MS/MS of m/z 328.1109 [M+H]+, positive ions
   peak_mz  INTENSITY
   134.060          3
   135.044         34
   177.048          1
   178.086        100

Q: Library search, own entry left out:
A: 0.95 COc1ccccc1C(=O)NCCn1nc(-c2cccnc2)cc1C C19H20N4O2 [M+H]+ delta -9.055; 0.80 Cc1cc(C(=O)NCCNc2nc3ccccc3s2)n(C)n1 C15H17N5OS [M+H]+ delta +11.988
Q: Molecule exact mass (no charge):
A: 327.1041
Q: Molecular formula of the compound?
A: C17H17N3O2S
Q: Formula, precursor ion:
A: C17H18N3O2S+
Q: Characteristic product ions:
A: 135.044 = methylenedioxybenzyl or methoxybenzoyl
Q: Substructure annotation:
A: amide; methoxy; benzene ring; thiophene; pyrazole
Q: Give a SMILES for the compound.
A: COc1ccccc1C(=O)NCCn1ccc(-c2cccs2)n1
Q: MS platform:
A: Orbitrap ID-X
Q: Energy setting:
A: NCE 30%
